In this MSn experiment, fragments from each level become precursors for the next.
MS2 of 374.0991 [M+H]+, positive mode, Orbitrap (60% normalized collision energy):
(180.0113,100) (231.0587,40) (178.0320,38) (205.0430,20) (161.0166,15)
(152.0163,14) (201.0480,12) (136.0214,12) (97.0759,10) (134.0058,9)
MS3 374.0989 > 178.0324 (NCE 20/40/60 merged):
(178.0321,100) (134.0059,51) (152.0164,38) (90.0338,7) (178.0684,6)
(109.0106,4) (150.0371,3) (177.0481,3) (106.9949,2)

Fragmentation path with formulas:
C18H20N3O2S2+ -(C9H12N2OS)-> C9H8NOS+
Which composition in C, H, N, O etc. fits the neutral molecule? C18H19N3O2S2. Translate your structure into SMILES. O=C(c1nc2ccccc2s1)N1CCN(CC(O)c2cccs2)CC1.
